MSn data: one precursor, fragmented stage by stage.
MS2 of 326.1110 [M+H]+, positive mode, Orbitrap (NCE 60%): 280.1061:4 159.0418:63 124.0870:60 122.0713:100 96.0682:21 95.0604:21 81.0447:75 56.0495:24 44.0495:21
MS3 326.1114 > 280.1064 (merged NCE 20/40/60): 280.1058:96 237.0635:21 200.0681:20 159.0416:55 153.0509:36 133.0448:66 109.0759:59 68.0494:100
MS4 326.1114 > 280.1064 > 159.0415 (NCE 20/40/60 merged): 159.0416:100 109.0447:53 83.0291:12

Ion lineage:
C15H15F3N3O2+ -(CH2O2)-> C14H13F3N3+ -(C6H7N3)-> C8H6F3+
Suggest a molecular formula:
C15H14F3N3O2
Structure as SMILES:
O=C(C(O)c1cccc(C(F)(F)F)c1)N1CCn2ccnc2C1
